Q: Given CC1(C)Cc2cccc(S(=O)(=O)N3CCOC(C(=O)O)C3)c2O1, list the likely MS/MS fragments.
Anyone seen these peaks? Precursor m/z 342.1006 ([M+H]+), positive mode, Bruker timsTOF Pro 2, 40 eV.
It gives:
peaks = [(86.060,40,"C4H8NO+"),(91.055,69,"C7H7+"),(119.086,100,"C9H11+"),(132.057,21,"C9H8O+"),(146.073,58,"C10H10O+"),(147.081,53,"C10H11O+"),(193.032,29,"C10H9O2S+"),(211.043,19,"C10H11O3S+")]
